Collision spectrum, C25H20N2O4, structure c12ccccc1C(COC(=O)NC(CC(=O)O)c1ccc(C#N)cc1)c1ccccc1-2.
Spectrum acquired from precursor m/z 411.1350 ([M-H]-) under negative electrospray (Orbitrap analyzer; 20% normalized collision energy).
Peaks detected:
[41.998, 24%]
[128.050, 8%]
[145.076, 5%]
[189.066, 100%]
[215.045, 23%]
